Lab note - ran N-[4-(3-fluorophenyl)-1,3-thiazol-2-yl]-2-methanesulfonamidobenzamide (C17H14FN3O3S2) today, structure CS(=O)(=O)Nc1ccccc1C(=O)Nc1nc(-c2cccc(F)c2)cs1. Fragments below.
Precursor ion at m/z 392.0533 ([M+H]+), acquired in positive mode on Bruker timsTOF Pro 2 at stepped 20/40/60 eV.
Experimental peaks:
<moz>195.039 392.054 198.022 120.045 119.037 105.057 280.088 313.068 104.050 153.017 134.060 109.045 197.036 92.050 92.026 132.045</moz>
<height>1000 367 298 288 203 98 96 90 87 79 72 66 60 57 54 51</height>
CCS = 185.8
